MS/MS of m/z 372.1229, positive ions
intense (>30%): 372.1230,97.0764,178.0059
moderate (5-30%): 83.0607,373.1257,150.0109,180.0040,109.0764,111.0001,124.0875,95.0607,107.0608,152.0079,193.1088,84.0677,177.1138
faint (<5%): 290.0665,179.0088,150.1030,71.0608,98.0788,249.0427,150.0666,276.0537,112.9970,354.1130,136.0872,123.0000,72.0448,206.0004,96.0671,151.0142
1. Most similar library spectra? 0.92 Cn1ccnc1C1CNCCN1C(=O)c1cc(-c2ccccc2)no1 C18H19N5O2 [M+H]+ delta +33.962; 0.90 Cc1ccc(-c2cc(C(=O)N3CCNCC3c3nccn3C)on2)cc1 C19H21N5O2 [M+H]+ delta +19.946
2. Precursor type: [M+H]+
3. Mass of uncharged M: 371.1149
4. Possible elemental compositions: C18H18ClN5O2 (+1.9 ppm), C13H26NO7PS (-3.1 ppm), C13H23F6NS2 (-5.4 ppm), C9H21ClF3N5O5 (-7.3 ppm); 106 CHNOPSFCl formulas within 10 ppm
5. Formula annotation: C18H18ClN5O2
6. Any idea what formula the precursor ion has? C18H19ClN5O2+
7. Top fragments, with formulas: 178.0059 C9H5ClNO+; 150.0109 C8H5ClN+; 124.0875 C6H10N3+; 111.0001 C6H4Cl+; 109.0764 C6H9N2+; 97.0764 C5H9N2+; 95.0607 C5H7N2+; 83.0607 C4H7N2+
8. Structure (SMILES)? Cn1ccnc1C1CNCCN1C(=O)c1cc(-c2cccc(Cl)c2)no1
9. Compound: 1-[3-(3-chlorophenyl)-1,2-oxazole-5-carbonyl]-2-(1-methyl-1H-imidazol-2-yl)piperazine
10. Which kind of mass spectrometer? Bruker timsTOF Pro 2
11. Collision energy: 20/40/60 eV combined
12. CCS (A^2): 195.6
